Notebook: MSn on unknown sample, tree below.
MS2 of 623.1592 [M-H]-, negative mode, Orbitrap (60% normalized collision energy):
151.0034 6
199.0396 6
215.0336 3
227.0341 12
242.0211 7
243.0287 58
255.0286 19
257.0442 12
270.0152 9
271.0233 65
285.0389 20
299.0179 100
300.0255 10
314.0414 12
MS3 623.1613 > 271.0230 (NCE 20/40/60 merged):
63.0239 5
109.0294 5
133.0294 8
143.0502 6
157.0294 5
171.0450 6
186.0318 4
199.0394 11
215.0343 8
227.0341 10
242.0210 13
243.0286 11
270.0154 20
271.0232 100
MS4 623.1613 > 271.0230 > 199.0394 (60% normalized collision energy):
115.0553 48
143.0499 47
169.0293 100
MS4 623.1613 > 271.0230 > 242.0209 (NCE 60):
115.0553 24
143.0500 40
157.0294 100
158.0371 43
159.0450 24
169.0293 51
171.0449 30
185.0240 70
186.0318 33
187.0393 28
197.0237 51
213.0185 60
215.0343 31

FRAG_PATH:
C28H31O16- -(C14H24O10)-> C14H7O6- -(CHO)-> C13H6O5-
Elemental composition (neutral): C28H32O16
Likely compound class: Phenylpropanoids and polyketides > Flavonoids > Flavonoid glycosides
How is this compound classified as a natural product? Shikimates and Phenylpropanoids / Flavonoids
SMILES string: COc1cc(-c2oc3cc(O)cc(O)c3c(=O)c2OC2OC(CO)C(O)C(O)C2OC2OC(C)C(O)C(O)C2O)ccc1O
Name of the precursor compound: Isorhamnetin 3-neohesperidoside
